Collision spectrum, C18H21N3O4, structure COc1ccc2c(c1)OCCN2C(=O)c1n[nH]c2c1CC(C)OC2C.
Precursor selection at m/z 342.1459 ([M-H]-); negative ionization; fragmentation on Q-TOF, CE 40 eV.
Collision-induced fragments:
idx	m/z	abundance %	assignment
1	107.0608	2	C6H7N2-
2	122.0251	2	C6H4NO2-
3	134.0247	100	C7H4NO2-
4	148.0403	4	C8H6NO2-
5	149.0116	18
6	149.0482	91	C8H7NO2-
7	164.0718	83	C9H10NO2-
8	224.0827	11	C13H10N3O-
9	268.1100	22	C15H14N3O2-
10	327.1232	4	C17H17N3O4-
